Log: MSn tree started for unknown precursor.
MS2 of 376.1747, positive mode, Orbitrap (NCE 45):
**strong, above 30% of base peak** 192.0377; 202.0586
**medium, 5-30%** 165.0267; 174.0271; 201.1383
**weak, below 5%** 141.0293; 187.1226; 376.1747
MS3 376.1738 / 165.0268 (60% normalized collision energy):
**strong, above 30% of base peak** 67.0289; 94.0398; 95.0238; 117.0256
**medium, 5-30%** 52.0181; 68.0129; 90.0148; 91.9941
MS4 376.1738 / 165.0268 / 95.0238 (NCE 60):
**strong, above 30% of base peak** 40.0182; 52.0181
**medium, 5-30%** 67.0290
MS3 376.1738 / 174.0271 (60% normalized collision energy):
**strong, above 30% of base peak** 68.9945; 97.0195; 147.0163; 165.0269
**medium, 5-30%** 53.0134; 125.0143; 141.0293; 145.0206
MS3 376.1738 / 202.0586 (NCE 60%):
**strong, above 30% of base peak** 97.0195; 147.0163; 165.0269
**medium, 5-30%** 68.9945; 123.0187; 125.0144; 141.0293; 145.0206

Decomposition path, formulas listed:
C19H21F3N5+, minus C11H18FN3 gives C8H3F2N2+
C19H21F3N5+, minus C13H18N2 gives C6H3F3N3+
C19H21F3N5+, minus C11H14N2 gives C8H7F3N3+
adduct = [M+H]+
formula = C19H20F3N5
smiles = CC(C)(C)c1nc2ccccc2n1C1CN(c2nccc(C(F)(F)F)n2)C1
